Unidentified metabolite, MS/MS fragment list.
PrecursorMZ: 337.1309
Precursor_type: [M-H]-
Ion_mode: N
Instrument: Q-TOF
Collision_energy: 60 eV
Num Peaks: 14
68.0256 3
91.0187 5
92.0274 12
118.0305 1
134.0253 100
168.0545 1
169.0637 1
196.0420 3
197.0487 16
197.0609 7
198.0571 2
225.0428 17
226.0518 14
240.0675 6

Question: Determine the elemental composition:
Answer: C18H18N4O3
Question: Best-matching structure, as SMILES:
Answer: COc1cccc(C(=O)Nc2cccc(OCCn3cncn3)c2)c1
